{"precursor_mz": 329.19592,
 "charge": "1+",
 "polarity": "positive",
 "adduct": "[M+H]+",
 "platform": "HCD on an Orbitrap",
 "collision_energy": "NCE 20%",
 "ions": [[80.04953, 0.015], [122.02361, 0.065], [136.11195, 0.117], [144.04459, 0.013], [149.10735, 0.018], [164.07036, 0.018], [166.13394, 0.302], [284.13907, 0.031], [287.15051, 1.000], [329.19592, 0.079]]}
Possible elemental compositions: C18H32OS2 (-2.5 ppm), C12H29ClN4O4 (+2.8 ppm), C14H29FO7 (-3.3 ppm), C18H24N4O2 (-3.9 ppm), C14H20N10 (+4.3 ppm); 19 CHNOPSFCl formulas within 5 ppm. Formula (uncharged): C18H24N4O2. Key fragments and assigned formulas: 287.15051 C15H19N4O2+, 284.13907 C16H18N3O2+, 166.13394 C9H16N3+, 136.11195 C9H14N+, 122.02361 C6H4NO2+. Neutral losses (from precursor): C3H6 (propene) to 287.15051. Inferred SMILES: CC(C)Oc1ccc(C(=O)N2CCCC(c3cnn(C)c3)C2)cn1.
